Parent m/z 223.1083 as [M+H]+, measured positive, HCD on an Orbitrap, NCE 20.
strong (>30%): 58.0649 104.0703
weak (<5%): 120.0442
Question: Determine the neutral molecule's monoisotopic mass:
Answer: 222.1004
Question: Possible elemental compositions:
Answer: C8H15FN2O4 (-2.5 ppm), C11H14N2O3 (+2.6 ppm), C9H16F2N2S (+3.6 ppm), C9H19O4P (-4.8 ppm)
Question: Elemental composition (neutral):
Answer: C11H14N2O3
Question: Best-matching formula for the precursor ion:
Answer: C11H15N2O3+
Question: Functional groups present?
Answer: carboxylic acid, urea, benzene ring
Question: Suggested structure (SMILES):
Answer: CC(C)(NC(=O)Nc1ccccc1)C(=O)O
